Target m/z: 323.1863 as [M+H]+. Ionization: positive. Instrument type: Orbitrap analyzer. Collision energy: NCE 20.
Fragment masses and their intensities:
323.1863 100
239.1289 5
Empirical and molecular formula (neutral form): C19H22N4O
SMILES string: Cc1nc2c(-c3ccccc3)cnn2c(NCC2CCCO2)c1C
